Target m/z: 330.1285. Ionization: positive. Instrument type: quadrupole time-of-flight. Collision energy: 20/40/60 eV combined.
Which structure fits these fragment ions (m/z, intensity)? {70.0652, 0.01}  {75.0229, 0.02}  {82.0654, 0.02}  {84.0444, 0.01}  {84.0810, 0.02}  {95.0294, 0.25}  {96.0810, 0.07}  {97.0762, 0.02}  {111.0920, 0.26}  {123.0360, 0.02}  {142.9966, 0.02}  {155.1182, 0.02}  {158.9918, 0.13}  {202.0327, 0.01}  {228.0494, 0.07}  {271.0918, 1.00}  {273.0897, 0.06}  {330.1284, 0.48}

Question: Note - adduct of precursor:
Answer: [M+H]+
Question: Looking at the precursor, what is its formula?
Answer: C14H21FN3O3S+
Question: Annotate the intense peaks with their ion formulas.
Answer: 271.0918 C12H16FN2O2S+, 228.0494 C10H11FNO2S+, 158.9918 C6H4FO2S+, 111.0920 C6H11N2+, 96.0810 C6H10N+, 95.0294 C6H4F+
Question: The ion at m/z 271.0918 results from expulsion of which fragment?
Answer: C2H5NO
Question: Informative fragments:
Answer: 84.0810 = tetrahydropyridinium (piperidine type)
Question: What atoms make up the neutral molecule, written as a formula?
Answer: C14H20FN3O3S
Question: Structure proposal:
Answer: C(CC(N)=O)N1CCC(NS(=O)(=O)c2ccc(F)cc2)CC1
